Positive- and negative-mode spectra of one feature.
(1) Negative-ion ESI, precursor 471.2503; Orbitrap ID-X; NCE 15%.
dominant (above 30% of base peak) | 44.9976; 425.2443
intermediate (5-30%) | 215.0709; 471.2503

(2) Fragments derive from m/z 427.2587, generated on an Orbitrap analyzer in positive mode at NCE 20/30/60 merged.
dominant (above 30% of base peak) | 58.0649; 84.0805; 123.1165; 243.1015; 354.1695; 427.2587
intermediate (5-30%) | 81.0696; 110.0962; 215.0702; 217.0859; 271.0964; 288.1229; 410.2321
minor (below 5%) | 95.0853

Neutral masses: 426.2521 from 471.2503 as [M+HCOO]-; 426.2514 from 427.2587 as [M+H]+.
Formula: C25H34N2O4
Fragments: from the [M+H]+ precursor, 354.1695 C21H24NO4+, 243.1015 C15H15O3+, 123.1165 C9H15+, 84.0805 C5H10N+, 58.0649 C3H8N+
Smiles: Cc1cc(OC(C)C(=O)NC2CC(C)(C)NC(C)(C)C2)c2c3c(c(=O)oc2c1)CCC3
